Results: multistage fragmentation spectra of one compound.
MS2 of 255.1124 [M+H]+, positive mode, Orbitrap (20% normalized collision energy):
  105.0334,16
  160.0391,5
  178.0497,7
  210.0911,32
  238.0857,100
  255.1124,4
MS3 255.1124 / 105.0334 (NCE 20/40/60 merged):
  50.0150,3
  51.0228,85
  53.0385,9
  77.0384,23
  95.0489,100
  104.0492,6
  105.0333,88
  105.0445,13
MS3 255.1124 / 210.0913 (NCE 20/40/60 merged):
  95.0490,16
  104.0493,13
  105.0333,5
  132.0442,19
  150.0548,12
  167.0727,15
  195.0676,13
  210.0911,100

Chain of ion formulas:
C15H15N2O2+, minus C8H10N2O gives C7H5O+
C15H15N2O2+, minus CH3NO gives C14H12NO+
What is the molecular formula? C15H14N2O2. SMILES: NC(=O)Cc1cccc(C(=O)c2ccccc2)c1N. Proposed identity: Nepafenac.
